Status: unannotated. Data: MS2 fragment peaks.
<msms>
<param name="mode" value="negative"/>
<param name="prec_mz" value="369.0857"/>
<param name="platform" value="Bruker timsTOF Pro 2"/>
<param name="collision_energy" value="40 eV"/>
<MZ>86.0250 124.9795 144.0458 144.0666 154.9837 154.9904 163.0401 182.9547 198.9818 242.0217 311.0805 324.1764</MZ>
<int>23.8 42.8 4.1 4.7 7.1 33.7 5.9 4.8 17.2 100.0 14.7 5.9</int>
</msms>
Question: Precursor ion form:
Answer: [M-H]-
Question: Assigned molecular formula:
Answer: C16H19ClN2O6
Question: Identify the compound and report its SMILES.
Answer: C1COC(CN(C)CC(=O)O)CN1C(=O)c1cc(Cl)c2c(c1)OCO2
Question: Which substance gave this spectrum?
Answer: 2-({[4-(7-chloro-1,3-dioxaindane-5-carbonyl)morpholin-2-yl]methyl}(methyl)amino)acetic acid
